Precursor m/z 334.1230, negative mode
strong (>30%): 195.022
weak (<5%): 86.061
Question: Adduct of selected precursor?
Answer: [M-H]-
Question: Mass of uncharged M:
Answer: 335.1304
Question: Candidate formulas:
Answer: C16H21N3O3S (-0.3 ppm), C10H20F3N3O6 (-0.4 ppm), C13H25ClF3NOS (+1.6 ppm), C17H22NO4P (+4.9 ppm); 31 CHNOPSFCl formulas within 5 ppm
Question: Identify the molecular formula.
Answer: C16H21N3O3S
Question: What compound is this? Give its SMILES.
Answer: Cn1c(=O)c2cc(C(=O)NC3CCCCCC3)sc2n(C)c1=O
Question: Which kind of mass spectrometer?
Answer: Orbitrap ID-X
Question: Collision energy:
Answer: NCE 30
